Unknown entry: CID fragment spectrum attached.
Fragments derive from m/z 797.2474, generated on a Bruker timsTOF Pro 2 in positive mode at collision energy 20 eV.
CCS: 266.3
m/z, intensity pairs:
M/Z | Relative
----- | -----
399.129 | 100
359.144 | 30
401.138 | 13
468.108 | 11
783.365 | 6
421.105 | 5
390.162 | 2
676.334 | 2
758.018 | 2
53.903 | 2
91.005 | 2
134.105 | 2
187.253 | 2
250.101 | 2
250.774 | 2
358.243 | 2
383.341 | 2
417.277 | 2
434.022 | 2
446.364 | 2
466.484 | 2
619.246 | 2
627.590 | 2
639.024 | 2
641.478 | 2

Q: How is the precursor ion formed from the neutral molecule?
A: [2M+H]+
Q: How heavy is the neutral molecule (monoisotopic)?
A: 398.1213
Q: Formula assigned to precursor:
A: C40H39F2N8O4S2+
Q: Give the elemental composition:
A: C20H19FN4O2S
Q: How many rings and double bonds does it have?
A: 13
Q: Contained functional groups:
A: amide, lactam, benzene ring, piperazine, thiophene, pyrazole, aryl fluoride
Q: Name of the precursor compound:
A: 4-[4-(4-fluorophenyl)-5-methylthiophene-2-carbonyl]-1-(1-methyl-1H-pyrazol-4-yl)piperazin-2-one
Q: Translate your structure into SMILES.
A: Cc1sc(C(=O)N2CCN(c3cnn(C)c3)C(=O)C2)cc1-c1ccc(F)cc1
